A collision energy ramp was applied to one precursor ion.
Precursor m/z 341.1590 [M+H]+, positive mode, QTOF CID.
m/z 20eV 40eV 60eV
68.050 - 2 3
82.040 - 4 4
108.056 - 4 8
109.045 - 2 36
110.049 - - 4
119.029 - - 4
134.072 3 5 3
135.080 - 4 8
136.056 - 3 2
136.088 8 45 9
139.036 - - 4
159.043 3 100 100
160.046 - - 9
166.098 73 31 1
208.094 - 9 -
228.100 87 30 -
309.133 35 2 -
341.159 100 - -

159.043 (C8H6F3+) becomes the base peak at high energy, while 341.159 (C16H20F3N4O+) holds that role at low energy.
Fragments: 309.133 C15H16F3N4+; 228.100 C12H13F3N+; 166.098 C8H12N3O+; 159.043 C8H6F3+; 109.045 C7H6F+
Formula: C16H19F3N4O
Smiles: COCc1nc2n(n1)CCCC2NCc1ccccc1C(F)(F)F
Name: 2-(methoxymethyl)-N-{[2-(trifluoromethyl)phenyl]methyl}-5H,6H,7H,8H-[1,2,4]triazolo[1,5-a]pyridin-8-amine
